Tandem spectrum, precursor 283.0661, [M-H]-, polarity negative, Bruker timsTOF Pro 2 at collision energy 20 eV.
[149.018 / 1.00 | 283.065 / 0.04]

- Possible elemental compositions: C14H12N4OS (+0.7 ppm), C10H17FO6S (+1.4 ppm), C10H15ClF2N2O3 (-1.9 ppm), C11H18F2O2S2 (+6.2 ppm); 39 CHNOPSFCl formulas within 10 ppm
- Formula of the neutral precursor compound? C14H12N4OS
- Elemental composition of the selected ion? C14H11N4OS-
- Label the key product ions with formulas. 149.018 C7H5N2S-
- Which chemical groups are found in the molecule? urea, benzene ring, pyridine, thiazole
- Proposed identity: 3-(1,3-benzothiazol-2-yl)-1-[(pyridin-2-yl)methyl]urea
- Deduced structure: O=C(NCc1ccccn1)Nc1nc2ccccc2s1
